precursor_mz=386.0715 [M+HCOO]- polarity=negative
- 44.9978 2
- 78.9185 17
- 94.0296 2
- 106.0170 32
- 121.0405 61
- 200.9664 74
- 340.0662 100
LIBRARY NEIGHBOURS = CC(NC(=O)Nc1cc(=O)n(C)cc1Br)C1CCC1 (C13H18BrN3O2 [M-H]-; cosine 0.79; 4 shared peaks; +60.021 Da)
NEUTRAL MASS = 341.0739
FORMULA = C14H20BrN3O2
FRAGMENTS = 340.0662 C14H19BrN3O2-; 200.9664 C6H6BrN2O-; 121.0405 C6H5N2O-; 78.9185 Br-
NEUTRAL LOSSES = CH2O2 (formic acid from the adduct) to 340.0662
RDBE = 6
GROUPS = urea; pyridine; aryl bromide
SMILES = CC(C)C1(CNC(=O)Nc2cc(=O)n(C)cc2Br)CC1
NAME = 1-(5-bromo-1-methyl-2-oxo-1,2-dihydropyridin-4-yl)-3-{[1-(propan-2-yl)cyclopropyl]methyl}urea
INSTRUMENT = Orbitrap ID-X
COLLISION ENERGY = NCE 15/20/60 merged
